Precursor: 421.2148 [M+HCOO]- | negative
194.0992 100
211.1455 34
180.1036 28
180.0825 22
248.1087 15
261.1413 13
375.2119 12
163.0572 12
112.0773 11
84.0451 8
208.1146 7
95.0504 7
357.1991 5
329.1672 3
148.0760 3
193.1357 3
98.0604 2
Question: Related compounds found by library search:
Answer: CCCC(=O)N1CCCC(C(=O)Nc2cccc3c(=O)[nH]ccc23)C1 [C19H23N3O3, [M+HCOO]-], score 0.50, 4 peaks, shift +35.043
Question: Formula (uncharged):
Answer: C21H29FN2O3
Question: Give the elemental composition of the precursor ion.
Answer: C22H30FN2O5-
Question: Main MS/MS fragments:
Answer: 375.2119 C21H28FN2O3-, 261.1413 C15H18FN2O-, 248.1087 C14H15FNO2-, 211.1455 C11H19N2O2-, 194.0992 C11H13FNO-, 180.1036 C10H14NO2-, 180.0825 C10H11FNO-, 163.0572 C10H8FO-
Question: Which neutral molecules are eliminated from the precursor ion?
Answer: CH2O2 (formic acid from the adduct) to 375.2119
Question: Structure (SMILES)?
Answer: c1ccc(F)cc1C(C)CC(=O)N1CCC(O)(CNC(=O)CC2(C)CC2)C1
Question: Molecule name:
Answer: N-({1-[3-(3-fluorophenyl)butanoyl]-3-hydroxypyrrolidin-3-yl}methyl)-2-(1-methylcyclopropyl)acetamide
Question: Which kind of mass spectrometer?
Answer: Bruker timsTOF Pro 2
Question: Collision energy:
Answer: 40 eV
Question: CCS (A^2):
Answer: 200.8
